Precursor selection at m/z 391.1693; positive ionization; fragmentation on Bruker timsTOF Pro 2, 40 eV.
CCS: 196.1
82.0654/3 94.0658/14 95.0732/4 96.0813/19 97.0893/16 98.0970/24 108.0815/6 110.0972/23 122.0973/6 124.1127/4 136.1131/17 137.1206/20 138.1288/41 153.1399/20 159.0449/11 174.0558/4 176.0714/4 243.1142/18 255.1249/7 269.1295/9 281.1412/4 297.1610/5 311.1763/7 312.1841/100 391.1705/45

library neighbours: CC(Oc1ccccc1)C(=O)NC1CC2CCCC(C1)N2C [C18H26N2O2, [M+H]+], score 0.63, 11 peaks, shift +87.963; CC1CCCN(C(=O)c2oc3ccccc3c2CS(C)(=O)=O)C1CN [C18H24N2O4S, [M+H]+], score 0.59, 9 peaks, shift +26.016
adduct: [M+H]+
candidate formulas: C14H32Cl2N4O2S (-0.7 ppm), C20H26N2O4S (+1.8 ppm), C13H23FN8O3S (+5.7 ppm), C13H26F3N4O4P (-6.0 ppm); 117 CHNOPSFCl formulas within 10 ppm
formula: C20H26N2O4S
precursor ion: C20H27N2O4S+
fragments: 312.1841 C19H24N2O2+, 138.1288 C9H16N+, 137.1206 C9H15N+, 110.0972 C7H12N+, 98.0970 C6H12N+
rdbe: 9
smiles: CN1C2CCCC1CC(NC(=O)c1oc3ccccc3c1CS(C)(=O)=O)C2
